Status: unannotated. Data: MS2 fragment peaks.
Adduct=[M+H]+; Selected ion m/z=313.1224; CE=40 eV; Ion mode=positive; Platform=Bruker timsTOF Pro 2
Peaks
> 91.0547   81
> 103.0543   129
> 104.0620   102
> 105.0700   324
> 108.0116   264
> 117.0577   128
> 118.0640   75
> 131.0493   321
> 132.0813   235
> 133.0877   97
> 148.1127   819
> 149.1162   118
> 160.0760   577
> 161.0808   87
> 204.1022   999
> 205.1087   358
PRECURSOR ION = C14H21N2O4S+
FORMULA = C14H20N2O4S
RDBE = 6
GROUPS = amide; alcohol; sulfonamide; benzene ring
NAME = 4-[1-(3-hydroxyazetidin-1-yl)-1-oxopropan-2-yl]-N,N-dimethylbenzene-1-sulfonamide
SMILES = CC(C(=O)N1CC(O)C1)c1ccc(S(=O)(=O)N(C)C)cc1
